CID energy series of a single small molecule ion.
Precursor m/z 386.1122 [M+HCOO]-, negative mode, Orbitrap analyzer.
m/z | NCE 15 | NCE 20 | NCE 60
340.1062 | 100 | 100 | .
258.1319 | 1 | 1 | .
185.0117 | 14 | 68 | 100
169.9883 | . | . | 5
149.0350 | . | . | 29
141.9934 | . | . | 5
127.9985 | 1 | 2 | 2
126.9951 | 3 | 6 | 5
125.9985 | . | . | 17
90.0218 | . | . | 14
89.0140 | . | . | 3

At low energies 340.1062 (C15H19ClN3O4-) dominates the spectrum; 185.0117 (C7H6ClN2O2-) does so at high energies.
{"fragments": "340.1062 C15H19ClN3O4-; 185.0117 C7H6ClN2O2-; 149.0350 C7H5N2O2-; 125.9985 C5H3ClN2-; 90.0218 C5H2N2-", "formula": "C15H20ClN3O4", "smiles": "COC(=O)c1ncc(NC(=O)NCC2CCCC(C)O2)cc1Cl"}
